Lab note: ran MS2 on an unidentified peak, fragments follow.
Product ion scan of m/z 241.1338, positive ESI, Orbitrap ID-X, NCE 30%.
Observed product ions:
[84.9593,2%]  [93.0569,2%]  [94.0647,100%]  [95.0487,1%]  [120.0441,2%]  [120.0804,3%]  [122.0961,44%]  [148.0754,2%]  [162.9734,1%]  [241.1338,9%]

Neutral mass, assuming [M+H]+: 241.1338 - 1.0073 = 240.1265 Da.
4 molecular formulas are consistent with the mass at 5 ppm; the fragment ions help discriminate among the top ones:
C7H18ClFN6 -0.1 ppm, 33%
C15H16N2O +1.1 ppm, 98%
C12H17FN2O2 -3.7 ppm, 98%
C7H20N4O3S +3.8 ppm, 0%
Tie-break: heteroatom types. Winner C15H16N2O (+1.1 ppm, RDBE 9); runner-up C12H17FN2O2 needs more element kinds.
How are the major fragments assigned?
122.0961 C8H12N+, loss of C7H5NO
120.0804 C8H10N+, loss of C7H7NO
94.0647 C6H8N+, loss of C9H9NO
Substructure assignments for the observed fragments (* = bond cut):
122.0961 *Nc1ccc(CC)cc1
120.0804 *Nc1ccc(CC)cc1
94.0647 *Nc1ccccc1
Verdict: INH14, formula C15H16N2O, SMILES CCc1ccc(NC(=O)Nc2ccccc2)cc1.
